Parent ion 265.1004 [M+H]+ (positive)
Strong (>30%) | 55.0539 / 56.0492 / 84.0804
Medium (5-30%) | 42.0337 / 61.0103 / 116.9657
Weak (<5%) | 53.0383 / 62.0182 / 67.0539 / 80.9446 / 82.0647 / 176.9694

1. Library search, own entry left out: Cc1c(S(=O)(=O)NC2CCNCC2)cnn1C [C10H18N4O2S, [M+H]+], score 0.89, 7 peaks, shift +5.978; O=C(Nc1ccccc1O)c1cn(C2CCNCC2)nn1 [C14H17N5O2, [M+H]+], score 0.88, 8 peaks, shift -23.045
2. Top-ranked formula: C13H16N2O2S
3. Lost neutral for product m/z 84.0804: C8H7NO2S
4. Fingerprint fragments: 84.0804 = tetrahydropyridinium (piperidine type)
5. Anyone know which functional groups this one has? methoxy; secondary amine; benzene ring; piperidine; thiazole
6. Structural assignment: COc1ccc2nc(OC3CCNCC3)sc2c1
7. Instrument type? Orbitrap ID-X
8. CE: 60% (normalized)
